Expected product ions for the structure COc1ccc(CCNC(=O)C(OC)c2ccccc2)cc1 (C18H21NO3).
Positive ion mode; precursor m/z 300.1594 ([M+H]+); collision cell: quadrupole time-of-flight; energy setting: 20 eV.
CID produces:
<mz>240.1389 150.0916 135.0810 268.1340 223.1120 91.0549 121.0654 250.1233</mz>
<h>100 96 49 18 10 4 4 2</h>
CCS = 247.1
